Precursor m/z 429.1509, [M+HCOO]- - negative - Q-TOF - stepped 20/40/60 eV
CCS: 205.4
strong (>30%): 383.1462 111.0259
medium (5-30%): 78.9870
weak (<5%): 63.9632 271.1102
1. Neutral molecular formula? C18H25FN2O4S
2. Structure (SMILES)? CS(=O)(=O)CC1(CNC(=O)N2CCC(Oc3ccc(F)cc3)CC2)CC1
